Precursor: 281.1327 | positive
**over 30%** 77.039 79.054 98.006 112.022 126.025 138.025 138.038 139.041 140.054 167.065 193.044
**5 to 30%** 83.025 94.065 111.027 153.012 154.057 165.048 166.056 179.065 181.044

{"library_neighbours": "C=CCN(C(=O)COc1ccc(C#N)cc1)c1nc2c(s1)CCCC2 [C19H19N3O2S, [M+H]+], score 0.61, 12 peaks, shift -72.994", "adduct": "[M+H]+", "formula": "C14H20N2O2S", "precursor_ion": "C14H21N2O2S+", "fragments": "193.044 C9H9N2OS+, 140.054 C7H10NS+, 138.038 C7H8NS+, 138.025 C6H6N2S+, 112.022 C5H6NS+", "smiles": "C=CCN(C(=O)COCC)c1nc2c(s1)CCCC2", "instrument": "Bruker timsTOF Pro 2", "collision_energy": "60 eV", "ccs": "163.0"}
